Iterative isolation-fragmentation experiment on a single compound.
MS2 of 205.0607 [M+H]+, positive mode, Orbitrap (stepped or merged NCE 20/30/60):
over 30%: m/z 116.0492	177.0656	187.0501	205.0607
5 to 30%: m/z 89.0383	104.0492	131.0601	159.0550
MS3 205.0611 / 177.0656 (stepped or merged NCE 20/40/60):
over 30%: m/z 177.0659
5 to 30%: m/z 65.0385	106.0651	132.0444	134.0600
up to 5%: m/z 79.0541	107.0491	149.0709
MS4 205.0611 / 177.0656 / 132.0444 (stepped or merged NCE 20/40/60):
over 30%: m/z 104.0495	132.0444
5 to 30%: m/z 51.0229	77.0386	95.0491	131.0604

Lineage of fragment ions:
C10H9N2O3+, minus CO gives C9H9N2O2+, minus CH3NO gives C8H6NO+
Q: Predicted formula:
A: C10H8N2O3
Q: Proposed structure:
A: O=C(O)c1cccc(-n2cc[nH]c2=O)c1
